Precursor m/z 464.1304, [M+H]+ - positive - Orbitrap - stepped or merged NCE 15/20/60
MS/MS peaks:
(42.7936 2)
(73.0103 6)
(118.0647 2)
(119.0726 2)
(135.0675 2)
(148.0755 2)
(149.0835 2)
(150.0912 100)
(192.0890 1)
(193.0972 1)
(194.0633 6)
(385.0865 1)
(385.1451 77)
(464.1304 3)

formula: C21H25N3O5S2
smiles: COc1ccc(N(C(C)C(=O)NN=Cc2ccc(OC3CSC3)cc2)S(C)(=O)=O)cc1
